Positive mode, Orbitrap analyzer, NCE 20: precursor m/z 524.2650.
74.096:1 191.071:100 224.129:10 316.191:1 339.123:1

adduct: [M+H]+
candidate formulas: C26H34ClN9O (+0.5 ppm), C30H37NO7 (+1.4 ppm), C21H44Cl2FN3O6 (-2.7 ppm), C26H42ClF3NO2P (-3.2 ppm), C17H39F2N7O7S (-4.3 ppm); 113 CHNOPSFCl formulas within 5 ppm
formula: C30H37NO7
fragments: 224.129 C12H18NO3+, 191.071 C11H11O3+
groups: amide; ketone; methoxy; benzene ring
smiles: O(C)c1cc(C=CC(=O)C(C)(CC(=O)N(CC)CC)C(=O)C=Cc2ccc(OC)c(OC)c2)ccc1OC
name: TML-6
